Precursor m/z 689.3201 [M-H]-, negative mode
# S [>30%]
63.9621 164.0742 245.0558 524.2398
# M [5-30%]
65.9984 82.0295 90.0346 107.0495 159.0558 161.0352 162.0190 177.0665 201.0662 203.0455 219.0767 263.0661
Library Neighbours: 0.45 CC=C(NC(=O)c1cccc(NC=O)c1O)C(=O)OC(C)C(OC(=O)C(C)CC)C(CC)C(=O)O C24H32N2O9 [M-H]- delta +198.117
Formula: C34H50N4O9S
Precursor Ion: C34H49N4O9S-
Class: Phenylpropanoids and polyketides / Macrolide lactams
Groups: lactone, lactam, sulfone, ketone, alcohol, tertiary amine, pyrrolidine
Name: Dalfopristin
Smiles: CCN(CC)CCS(=O)(=O)C1CCN2C(=O)c3coc(n3)CC(=O)CC(O)C=C(C)C=CCNC(=O)C=CC(C)C(C(C)C)OC(=O)C12
Instrument: Orbitrap ID-X, MSn scans merged into one pseudo-MS2
Collision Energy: NCE 15/20/40/60 merged
